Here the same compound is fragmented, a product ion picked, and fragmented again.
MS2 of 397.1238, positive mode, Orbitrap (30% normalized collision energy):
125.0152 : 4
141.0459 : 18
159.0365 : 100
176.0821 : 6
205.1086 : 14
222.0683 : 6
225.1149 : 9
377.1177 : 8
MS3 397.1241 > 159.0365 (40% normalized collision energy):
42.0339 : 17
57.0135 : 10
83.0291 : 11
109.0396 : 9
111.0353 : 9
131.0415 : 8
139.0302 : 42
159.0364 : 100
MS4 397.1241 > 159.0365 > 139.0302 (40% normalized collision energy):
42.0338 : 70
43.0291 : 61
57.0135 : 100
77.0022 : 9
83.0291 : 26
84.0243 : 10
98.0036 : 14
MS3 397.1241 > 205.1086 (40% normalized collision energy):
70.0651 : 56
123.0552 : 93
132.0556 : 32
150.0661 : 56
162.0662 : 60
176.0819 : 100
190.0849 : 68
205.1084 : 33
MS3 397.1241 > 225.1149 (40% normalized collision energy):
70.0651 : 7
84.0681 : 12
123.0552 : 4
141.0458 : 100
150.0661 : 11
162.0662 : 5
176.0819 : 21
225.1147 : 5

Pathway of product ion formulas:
C18H20ClF2N4O2+ -(C12H15ClN2O)-> C6H5F2N2O+ -(FH)-> C6H4FN2O+
C18H20ClF2N4O2+ -(C8H7ClF2O)-> C10H13N4O+
C18H20ClF2N4O2+ -(C8H6ClFO)-> C10H14FN4O+
{"adduct": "[M+H]+", "formula": "C18H19ClF2N4O2", "smiles": "C(C(=O)N1CCN(C(=O)c2cn(C)nc2C(F)F)CC1)c1ccc(Cl)cc1"}
